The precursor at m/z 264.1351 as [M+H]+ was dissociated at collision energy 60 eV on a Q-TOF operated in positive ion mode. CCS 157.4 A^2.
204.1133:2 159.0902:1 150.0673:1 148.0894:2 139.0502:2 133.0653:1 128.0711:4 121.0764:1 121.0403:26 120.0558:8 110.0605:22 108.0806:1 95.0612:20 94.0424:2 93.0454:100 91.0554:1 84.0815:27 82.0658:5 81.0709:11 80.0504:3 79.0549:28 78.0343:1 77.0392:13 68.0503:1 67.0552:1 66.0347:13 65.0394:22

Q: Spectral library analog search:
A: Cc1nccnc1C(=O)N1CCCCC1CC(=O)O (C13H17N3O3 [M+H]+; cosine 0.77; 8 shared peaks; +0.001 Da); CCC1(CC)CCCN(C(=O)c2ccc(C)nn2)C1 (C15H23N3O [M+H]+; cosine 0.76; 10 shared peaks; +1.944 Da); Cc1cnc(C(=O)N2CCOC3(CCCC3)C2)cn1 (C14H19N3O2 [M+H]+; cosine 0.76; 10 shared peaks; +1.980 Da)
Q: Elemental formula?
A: C13H17N3O3
Q: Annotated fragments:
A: 121.0403 C6H5N2O+; 93.0454 C5H5N2+; 84.0815 C5H10N+; 79.0549 C6H7+; 65.0394 C5H5+
Q: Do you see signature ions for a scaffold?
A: 84.0815 = tetrahydropyridinium (piperidine type)
Q: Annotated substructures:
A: carboxylic acid; amide; piperidine
Q: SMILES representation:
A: n1nc(C(=O)N2CCCCC2CC(=O)O)ccc1C
